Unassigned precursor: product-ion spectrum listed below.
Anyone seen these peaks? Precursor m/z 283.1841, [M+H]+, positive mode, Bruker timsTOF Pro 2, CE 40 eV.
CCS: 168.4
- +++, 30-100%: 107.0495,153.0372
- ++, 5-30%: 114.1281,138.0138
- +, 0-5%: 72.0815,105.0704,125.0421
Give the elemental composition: C15H26N2OS. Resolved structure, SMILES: CC(C)C(CNCc1ccc(S(C)=O)cc1)N(C)C.
